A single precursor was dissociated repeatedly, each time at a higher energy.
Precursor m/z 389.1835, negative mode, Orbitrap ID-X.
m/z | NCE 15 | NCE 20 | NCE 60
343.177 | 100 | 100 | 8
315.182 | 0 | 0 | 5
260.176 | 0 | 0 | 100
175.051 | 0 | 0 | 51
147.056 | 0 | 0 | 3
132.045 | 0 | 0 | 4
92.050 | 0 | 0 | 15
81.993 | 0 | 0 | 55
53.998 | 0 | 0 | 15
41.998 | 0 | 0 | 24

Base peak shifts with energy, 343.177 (C18H23N4O3-) first, then 260.176 (C15H22N3O-) at the top of the ramp.
adduct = [M+HCOO]-
fragments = 343.177 C18H23N4O3-; 260.176 C15H22N3O-; 175.051 C9H7N2O2-; 92.050 C6H6N-; 81.993 C3NO2-; 53.998 C2NO-; 41.998 CNO-
formula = C18H24N4O3
smiles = CN1CCC(CCNC(=O)c2ccc3c(c2)NC(=O)CNC3=O)CC1
